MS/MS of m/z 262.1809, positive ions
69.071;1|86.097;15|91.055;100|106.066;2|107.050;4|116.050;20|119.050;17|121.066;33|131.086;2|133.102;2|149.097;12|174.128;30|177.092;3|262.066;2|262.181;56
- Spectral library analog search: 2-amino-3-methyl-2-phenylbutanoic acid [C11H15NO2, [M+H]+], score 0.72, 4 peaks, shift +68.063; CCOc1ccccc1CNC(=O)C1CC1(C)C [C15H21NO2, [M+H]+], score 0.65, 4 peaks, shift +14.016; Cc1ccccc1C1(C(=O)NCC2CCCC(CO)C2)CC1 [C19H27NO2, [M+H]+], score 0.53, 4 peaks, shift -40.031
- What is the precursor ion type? [M+H]+
- Formula: C16H23NO2
- Are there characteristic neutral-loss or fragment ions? 91.055 = benzyl/tropylium
- Ring/double-bond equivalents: 6
- Top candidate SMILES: CC(C)(C(=O)O)C(NCC1CCC1)c1ccccc1
- Which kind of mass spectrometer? Bruker timsTOF Pro 2
- CE: 20 eV
- Collision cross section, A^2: 163.2
